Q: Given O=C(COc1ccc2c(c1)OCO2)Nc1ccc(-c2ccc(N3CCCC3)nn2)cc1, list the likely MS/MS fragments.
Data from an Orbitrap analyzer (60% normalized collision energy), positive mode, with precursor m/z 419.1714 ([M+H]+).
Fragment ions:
> 30 %	281.140 [C16H17N4O+]
5–30 %	239.141, 240.137
≤ 5 %	149.023 [C8H5O3+], 212.082 [C12H10N3O+]
